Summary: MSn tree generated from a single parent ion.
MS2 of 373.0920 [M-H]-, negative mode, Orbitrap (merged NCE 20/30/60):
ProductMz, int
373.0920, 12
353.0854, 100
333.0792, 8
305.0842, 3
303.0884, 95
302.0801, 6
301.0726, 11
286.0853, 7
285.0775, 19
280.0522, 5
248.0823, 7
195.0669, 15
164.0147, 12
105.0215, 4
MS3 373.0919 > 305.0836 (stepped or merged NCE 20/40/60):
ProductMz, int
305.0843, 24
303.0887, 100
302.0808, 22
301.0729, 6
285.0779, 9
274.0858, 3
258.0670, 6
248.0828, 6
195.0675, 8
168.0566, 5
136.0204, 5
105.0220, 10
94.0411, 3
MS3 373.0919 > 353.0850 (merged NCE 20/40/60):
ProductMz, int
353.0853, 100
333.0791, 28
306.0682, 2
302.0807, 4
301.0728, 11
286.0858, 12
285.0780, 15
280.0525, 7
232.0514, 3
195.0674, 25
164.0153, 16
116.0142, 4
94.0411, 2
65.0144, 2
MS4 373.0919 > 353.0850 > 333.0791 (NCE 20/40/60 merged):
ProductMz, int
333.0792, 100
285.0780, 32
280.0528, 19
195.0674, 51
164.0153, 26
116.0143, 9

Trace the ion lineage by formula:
C18H12F3N4O2- -(CH2F2O)-> C17H10FN4O-
C18H12F3N4O2- -(FH)-> C18H11F2N4O2- -(FH)-> C18H10FN4O2-
Question: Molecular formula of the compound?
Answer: C18H13F3N4O2
Question: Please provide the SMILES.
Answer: O=C(Nc1ccc(OC(F)F)cc1F)c1cccc(Nc2ncccn2)c1
